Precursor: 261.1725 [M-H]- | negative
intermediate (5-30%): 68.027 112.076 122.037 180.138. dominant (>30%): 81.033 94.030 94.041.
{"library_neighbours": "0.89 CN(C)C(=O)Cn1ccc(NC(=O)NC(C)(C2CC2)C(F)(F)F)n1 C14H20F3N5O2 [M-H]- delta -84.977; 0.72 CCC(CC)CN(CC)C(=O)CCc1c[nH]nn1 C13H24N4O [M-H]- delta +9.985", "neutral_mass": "262.1794", "formula": "C14H22N4O", "smiles": "CC1(C)CN(C(=O)CCc2c[nH]nn2)C2CCCC21", "name": "rac-1-[(3aR,6aR)-3,3-dimethyl-octahydrocyclopenta[b]pyrrol-1-yl]-3-(1H-1,2,3-triazol-4-yl)propan-1-one", "instrument": "Bruker timsTOF Pro 2", "collision_energy": "60 eV", "ccs": "163.6"}
